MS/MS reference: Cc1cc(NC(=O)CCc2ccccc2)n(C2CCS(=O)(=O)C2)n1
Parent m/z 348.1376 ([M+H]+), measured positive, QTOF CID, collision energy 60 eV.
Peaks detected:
strong (>30%): 91.0550 [C7H7+] 98.0719 [C4H8N3+] 105.0708 [C8H9+] 119.0168 [C4H7O2S+]
medium (5-30%): 77.0391 [C6H5+] 79.0545 [C6H7+] 81.0452 [C4H5N2+] 97.0639 103.0550 [C8H7+] 115.0552 [C9H7+]
weak (<5%): 124.0880 [C6H10N3+] 212.1185 [C13H14N3+]
Ion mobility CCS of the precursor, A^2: 176.8
